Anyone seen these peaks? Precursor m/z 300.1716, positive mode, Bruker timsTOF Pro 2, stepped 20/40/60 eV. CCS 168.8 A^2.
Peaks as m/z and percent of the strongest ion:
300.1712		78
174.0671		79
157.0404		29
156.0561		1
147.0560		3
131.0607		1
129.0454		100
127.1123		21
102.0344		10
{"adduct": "[M+H]+", "formula": "C17H21N3O2", "smiles": "n1cccc2ccnc(C(=O)NC(C)(C)C3CCCCO3)c12"}
